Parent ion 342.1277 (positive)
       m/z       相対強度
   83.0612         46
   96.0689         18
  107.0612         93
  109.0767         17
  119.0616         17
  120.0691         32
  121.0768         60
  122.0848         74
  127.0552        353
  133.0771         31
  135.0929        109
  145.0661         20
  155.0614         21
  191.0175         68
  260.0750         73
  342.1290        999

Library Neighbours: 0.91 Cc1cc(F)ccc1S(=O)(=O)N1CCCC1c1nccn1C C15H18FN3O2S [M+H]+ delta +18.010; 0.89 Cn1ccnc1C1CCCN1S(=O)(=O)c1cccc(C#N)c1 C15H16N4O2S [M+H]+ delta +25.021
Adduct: [M+H]+
Candidate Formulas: C11H19N9S2 (-0.2 ppm), C18H19N3O2S (+1.8 ppm), C12H24ClN3O4S (+8.3 ppm); 64 CHNOPSFCl formulas within 10 ppm
Formula: C18H19N3O2S
Precursor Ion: C18H20N3O2S+
Groups: sulfonamide; benzene ring; pyrrolidine; imidazole
Name: 1-methyl-2-[1-(naphthalene-2-sulfonyl)pyrrolidin-2-yl]-1H-imidazole
Smiles: Cn1ccnc1C1CCCN1S(=O)(=O)c1ccc2ccccc2c1
Instrument: Bruker timsTOF Pro 2
Collision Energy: stepped 20/40/60 eV
Ccs: 179.3
